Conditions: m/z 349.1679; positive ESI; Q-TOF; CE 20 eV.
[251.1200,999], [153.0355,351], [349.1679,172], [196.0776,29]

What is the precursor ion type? [M+H]+. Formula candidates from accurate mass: C18H25N2O3P (+1.0 ppm), C17H21FN4O3 (+2.5 ppm), C12H27F2N2O5P (-5.6 ppm), C15H21ClN8 (+8.2 ppm); 58 CHNOPSFCl formulas within 10 ppm. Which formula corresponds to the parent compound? C17H21FN4O3. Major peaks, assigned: 251.1200 C13H16FN2O2+, 153.0355 C8H6FO2+. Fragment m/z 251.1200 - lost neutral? C4H6N2O. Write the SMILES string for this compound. CCc1nc(CN2CCN(C(=O)c3cc(F)ccc3OC)CC2)no1.
